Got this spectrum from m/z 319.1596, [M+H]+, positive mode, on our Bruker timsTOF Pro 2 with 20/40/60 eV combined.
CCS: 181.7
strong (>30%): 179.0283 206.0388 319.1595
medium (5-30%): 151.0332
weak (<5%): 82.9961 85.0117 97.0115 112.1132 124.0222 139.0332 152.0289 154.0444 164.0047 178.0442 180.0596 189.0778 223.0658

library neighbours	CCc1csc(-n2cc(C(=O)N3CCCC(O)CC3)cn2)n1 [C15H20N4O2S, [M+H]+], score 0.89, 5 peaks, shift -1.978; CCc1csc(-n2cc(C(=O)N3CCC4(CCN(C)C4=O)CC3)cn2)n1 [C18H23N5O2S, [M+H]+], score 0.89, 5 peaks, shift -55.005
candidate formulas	C11H17F3N8 (-1.6 ppm), C16H22N4OS (+2.8 ppm), C21H19FN2 (-2.8 ppm), C13H20F2N4O3 (+6.2 ppm), C17H23N2O2P (+8.2 ppm); 33 CHNOPSFCl formulas within 10 ppm
formula	C16H22N4OS
fragments	223.0658 C9H11N4OS+; 206.0388 C9H8N3OS+
smiles	CCc1csc(-n2cc(C(=O)N3C(C)CCCC3C)cn2)n1
